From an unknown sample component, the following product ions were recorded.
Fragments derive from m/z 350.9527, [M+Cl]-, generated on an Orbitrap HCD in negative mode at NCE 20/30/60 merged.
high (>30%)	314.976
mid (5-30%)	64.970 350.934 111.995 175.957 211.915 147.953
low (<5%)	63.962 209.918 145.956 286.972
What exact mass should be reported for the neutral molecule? 315.9840
Precursor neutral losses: ClH (hydrogen chloride) to 314.976
Give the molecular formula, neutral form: C12H10Cl2N2O2S
Which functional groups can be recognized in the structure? sulfonamide; benzene ring; pyridine; aryl chloride
Output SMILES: O=S(=O)(NCc1ccc(Cl)cc1)c1ccc(Cl)nc1
